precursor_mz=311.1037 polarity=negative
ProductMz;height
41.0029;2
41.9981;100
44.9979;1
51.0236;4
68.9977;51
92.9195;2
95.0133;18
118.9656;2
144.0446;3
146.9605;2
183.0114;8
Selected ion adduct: [M-H]-
Top-ranked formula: C17H16N2O4
Identify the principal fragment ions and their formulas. 95.0133 C5H3O2-, 51.0236 C4H3-, 41.9981 CNO-
Groups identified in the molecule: amide, methoxy, benzene ring, indole
Structure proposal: COc1ccc2[nH]cc(CCNC(=O)c3cc(=O)cco3)c2c1
What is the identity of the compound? Piromelatine
MS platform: Orbitrap ID-X
Which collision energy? 60% (normalized)
